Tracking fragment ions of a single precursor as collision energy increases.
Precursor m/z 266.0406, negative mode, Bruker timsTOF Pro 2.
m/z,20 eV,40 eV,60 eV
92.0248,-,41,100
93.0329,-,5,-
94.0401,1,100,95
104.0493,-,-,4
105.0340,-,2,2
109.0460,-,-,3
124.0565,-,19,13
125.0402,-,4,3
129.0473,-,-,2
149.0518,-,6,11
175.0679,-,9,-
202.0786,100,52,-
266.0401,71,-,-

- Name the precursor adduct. [M-H]-
- what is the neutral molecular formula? C11H10FN3O2S
- Please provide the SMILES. Cc1ccc(S(=O)(=O)Nc2ncccn2)cc1F
